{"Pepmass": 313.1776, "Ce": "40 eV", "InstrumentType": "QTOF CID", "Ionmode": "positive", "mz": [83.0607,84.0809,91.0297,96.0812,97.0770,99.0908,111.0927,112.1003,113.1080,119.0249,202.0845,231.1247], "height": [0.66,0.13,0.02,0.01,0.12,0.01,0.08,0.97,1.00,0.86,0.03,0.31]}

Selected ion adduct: [M+H]+
Deduce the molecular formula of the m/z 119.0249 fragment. C6H3N2O+
From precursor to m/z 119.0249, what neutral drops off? C10H18N4
Neutral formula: C16H20N6O
In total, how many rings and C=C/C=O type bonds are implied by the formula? 10
Proposed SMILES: CCN1CCN(C(=O)c2c[nH]c(C#N)c2)CC1c1nccn1C
